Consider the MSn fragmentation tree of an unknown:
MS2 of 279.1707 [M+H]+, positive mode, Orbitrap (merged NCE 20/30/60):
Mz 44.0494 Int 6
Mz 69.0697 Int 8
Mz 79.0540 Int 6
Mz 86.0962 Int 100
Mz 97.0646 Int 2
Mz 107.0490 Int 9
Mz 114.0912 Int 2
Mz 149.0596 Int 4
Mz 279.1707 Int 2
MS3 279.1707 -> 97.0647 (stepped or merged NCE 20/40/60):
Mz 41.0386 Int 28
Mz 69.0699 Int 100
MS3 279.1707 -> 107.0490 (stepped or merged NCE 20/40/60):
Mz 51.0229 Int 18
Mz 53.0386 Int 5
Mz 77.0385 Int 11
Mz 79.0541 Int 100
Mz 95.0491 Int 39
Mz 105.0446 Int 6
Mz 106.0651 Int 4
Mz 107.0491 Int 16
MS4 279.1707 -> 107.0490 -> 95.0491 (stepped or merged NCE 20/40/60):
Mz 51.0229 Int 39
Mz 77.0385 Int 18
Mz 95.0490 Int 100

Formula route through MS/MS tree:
C15H23N2O3+ -(C9H14N2O2)-> C6H9O+
Q: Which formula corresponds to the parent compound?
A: C15H22N2O3
Q: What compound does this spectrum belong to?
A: 3-(2-amino-2-ethylbutanamido)-3-phenylpropanoic acid
Q: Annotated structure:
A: CCC(N)(CC)C(=O)NC(CC(=O)O)c1ccccc1
